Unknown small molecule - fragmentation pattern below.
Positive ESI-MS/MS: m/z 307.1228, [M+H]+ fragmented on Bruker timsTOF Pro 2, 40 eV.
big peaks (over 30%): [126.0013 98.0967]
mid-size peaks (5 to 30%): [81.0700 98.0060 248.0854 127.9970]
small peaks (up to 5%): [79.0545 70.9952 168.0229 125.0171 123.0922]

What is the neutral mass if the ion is [M+H]+? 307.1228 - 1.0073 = 306.1155 Da.
My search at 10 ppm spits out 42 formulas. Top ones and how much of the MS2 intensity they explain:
C14H18N4O2S +1.6 ppm, 97%
C11H19FN4O3S -2.2 ppm, 100%
C11H16F2N4O4 +5.1 ppm, 100%
Fragment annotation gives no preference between C14H18N4O2S and C11H16F2N4O4; C14H18N4O2S is the formula (+1.6 ppm, RDBE 8).
Main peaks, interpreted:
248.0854 C12H14N3OS+, loss of C2H5NO
168.0229 C6H6N3OS+, loss of C8H13NO
98.0967 C6H12N+, loss of C8H7N3O2S
98.0060 C4H4NS+, loss of C10H15N3O2
81.0700 C6H9+, loss of C8H10N4O2S
79.0545 C6H7+, loss of C8H12N4O2S
We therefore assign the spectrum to CC(=O)NC1(c2noc(-c3scnc3C)n2)CCCCC1, a compound of formula C14H18N4O2S.
